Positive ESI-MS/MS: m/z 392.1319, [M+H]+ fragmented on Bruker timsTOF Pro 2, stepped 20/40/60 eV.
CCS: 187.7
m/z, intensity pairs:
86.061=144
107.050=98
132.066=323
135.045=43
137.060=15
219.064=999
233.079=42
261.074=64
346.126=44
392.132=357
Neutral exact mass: 391.1243
Elemental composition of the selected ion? C17H21F3NO6+
Assigned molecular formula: C17H20F3NO6
Detected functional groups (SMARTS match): carboxylic acid; amide; methoxy; benzene ring; morpholine; trifluoromethyl
Any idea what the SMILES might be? COc1cc(CCC(=O)N2CCOC(C(=O)O)C2)ccc1OCC(F)(F)F
